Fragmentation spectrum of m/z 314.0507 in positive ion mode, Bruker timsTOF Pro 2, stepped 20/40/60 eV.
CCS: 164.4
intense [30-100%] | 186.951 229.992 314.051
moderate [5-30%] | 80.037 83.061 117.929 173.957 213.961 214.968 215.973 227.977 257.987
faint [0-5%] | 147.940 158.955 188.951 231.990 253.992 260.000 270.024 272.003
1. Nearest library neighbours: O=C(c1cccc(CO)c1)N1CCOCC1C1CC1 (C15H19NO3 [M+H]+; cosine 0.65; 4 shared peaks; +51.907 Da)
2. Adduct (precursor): [M+H]+
3. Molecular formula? C12H16BrN3O2
4. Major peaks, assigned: 272.003 C9H11BrN3O2+, 257.987 C8H9BrN3O2+, 229.992 C7H9BrN3O+, 227.977 C7H7BrN3O+, 213.961 C6H5BrN3O+, 186.951 C5H4BrN2O+, 83.061 C4H7N2+, 80.037 C4H4N2+
5. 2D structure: COc1nc(N2CCOC(C3CC3)C2)ncc1Br
